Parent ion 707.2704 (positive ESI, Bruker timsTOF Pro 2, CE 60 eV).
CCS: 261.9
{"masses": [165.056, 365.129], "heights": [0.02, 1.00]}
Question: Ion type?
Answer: [2M+Na]+
Question: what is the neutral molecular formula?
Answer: C19H22N2O2S
